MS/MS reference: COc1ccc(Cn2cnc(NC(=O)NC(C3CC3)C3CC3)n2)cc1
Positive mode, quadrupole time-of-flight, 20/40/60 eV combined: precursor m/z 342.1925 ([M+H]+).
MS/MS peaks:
strong (>30%): 95.087 [C7H11+] 121.066 [C8H9O+]
medium (5-30%): 77.040 [C6H5+] 91.056 [C7H7+] 93.071 [C7H9+]
weak (<5%): 78.048 [C6H6+]
Collision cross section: 192.3
